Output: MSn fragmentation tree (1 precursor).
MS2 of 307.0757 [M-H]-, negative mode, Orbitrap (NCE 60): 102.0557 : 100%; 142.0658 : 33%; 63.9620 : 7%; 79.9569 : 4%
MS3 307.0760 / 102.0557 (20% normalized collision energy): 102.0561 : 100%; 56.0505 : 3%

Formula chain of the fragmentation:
C14H15N2O4S-, minus C10H7NO2S gives C4H8NO2-
formula	C14H16N2O4S
smiles	CC(C(=O)O)N(C)S(=O)(=O)Cc1cccc2cccnc12
